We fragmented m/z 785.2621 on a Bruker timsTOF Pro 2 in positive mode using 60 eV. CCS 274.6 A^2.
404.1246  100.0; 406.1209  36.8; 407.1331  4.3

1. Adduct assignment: [2M+Na]+
2. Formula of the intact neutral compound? C20H20ClN5O
3. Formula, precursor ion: C40H40Cl2N10NaO2+
